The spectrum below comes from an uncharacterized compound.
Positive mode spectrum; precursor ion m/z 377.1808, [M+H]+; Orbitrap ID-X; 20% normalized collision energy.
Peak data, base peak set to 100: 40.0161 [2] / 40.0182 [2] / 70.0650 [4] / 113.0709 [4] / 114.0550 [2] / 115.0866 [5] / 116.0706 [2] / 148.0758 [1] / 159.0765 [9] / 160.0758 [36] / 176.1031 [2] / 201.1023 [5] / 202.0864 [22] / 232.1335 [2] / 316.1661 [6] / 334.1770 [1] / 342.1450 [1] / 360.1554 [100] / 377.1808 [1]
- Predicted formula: C18H24N4O5
- Which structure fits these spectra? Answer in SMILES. O=C(CCn1ccc2cccc(OC)c21)NC(CCCNC(N)=O)C(=O)O
